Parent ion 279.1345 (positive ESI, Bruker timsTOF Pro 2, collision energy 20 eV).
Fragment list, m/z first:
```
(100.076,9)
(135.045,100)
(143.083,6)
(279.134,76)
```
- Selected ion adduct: [M+H]+
- Which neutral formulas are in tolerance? C14H18N2O4 (+2.0 ppm), C7H15F5N6 (-2.2 ppm), C17H17F3 (-3.6 ppm), C12H15FN6O (-6.9 ppm), C13H21F2O2P (+9.0 ppm); 19 CHNOPSFCl formulas within 10 ppm
- Write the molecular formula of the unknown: C14H18N2O4
- Structure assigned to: N-[(1,3-dioxaindan-4-yl)methyl]-4-methylmorpholine-2-carboxamide
- Resolved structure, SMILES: CN1CCOC(C(=O)NCc2cccc3c2OCO3)C1
